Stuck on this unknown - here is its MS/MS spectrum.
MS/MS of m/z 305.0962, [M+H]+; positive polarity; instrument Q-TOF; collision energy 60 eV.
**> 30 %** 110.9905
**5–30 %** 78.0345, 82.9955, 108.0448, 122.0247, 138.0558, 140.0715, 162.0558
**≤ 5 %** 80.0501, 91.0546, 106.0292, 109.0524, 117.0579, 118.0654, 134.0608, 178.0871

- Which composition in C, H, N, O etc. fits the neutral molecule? C15H16N2O3S
- What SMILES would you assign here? COc1ccc(C2OCCC2NC(=O)c2ccsc2)cn1
